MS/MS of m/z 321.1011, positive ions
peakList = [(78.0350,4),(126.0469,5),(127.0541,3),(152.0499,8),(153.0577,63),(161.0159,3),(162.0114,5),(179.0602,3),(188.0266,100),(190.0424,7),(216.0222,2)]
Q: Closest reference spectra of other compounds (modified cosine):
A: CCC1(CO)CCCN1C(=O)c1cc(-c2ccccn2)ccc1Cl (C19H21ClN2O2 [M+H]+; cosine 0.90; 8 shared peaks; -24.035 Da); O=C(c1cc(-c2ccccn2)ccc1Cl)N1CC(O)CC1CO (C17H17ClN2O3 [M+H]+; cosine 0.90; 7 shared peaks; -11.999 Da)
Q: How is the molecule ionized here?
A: [M+H]+
Q: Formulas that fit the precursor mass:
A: C16H17ClN2O3 (+3.3 ppm), C15H17N2O4P (+3.8 ppm), C14H21FO3S2 (+6.9 ppm); 72 CHNOPSFCl formulas within 10 ppm
Q: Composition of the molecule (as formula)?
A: C16H17ClN2O3
Q: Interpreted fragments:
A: 190.0424 C11H9ClN+, 188.0266 C11H7ClN+, 162.0114 C9H5ClN+, 153.0577 C11H7N+, 152.0499 C11H6N+
Q: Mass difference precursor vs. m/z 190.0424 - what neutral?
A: C5H9NO3
Q: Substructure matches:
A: amide; alcohol; benzene ring; pyridine; aryl chloride
Q: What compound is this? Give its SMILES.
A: CC(CO)(CO)NC(=O)c1cc(-c2ccccn2)ccc1Cl
Q: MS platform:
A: Bruker timsTOF Pro 2
Q: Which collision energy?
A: 60 eV
